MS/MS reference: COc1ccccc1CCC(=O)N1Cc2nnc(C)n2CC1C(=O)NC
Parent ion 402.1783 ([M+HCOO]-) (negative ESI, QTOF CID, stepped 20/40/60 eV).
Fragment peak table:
95.0480=5.0|99.0557=10.2|109.0512=8.1|135.0673=3.9|137.0829=23.1|160.0767=10.1|163.0623=16.9|194.1047=45.3|204.1033=7.0|261.1244=48.2|299.1514=11.2|356.1728=100.0
CCS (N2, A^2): 190.3
